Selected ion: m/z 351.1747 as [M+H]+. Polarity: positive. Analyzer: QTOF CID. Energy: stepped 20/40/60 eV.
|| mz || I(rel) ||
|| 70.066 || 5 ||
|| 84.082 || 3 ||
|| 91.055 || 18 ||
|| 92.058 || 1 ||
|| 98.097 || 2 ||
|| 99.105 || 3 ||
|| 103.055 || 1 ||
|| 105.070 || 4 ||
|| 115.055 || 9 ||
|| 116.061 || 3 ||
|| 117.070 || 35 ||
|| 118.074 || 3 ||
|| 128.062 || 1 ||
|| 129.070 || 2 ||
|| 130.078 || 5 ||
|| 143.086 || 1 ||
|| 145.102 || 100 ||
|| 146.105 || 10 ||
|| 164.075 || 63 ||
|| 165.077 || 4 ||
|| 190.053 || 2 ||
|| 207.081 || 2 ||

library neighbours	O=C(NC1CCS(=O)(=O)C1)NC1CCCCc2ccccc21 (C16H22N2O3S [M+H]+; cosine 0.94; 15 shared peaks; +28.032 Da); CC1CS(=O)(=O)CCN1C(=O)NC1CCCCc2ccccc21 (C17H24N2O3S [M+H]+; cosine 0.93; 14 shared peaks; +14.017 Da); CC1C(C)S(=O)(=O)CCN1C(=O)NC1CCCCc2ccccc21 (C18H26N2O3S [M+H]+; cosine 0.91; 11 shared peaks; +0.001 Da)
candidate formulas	C18H24ClFN4 (+0.2 ppm), C18H26N2O3S (+2.9 ppm), C19H27O4P (+7.8 ppm), C18H29ClF2S (+7.9 ppm), C15H28Cl2N4O (+9.7 ppm); 52 CHNOPSFCl formulas within 10 ppm
formula	C18H26N2O3S
fragments	164.075 C6H14NO2S+, 145.102 C11H13+, 117.070 C9H9+
smiles	CC(NC(=O)N1CC(C)S(=O)(=O)C(C)C1)c1cccc(C2CC2)c1
